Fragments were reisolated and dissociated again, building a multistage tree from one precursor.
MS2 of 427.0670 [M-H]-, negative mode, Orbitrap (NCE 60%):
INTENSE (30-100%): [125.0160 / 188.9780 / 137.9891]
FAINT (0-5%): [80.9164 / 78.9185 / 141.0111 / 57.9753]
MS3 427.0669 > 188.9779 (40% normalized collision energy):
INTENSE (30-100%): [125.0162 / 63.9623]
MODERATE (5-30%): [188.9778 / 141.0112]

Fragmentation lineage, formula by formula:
C17H20ClN4O3S2- -(C10H14N4OS)-> C7H6ClO2S-
1. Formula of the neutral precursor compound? C17H21ClN4O3S2
2. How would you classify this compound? Benzenoids > Benzene and substituted derivatives > Benzenesulfonamides
3. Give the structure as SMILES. c1ccc(S(=O)(=O)Nc2nc(CC(=O)N3CCN(C)CC3)cs2)c(C)c1Cl
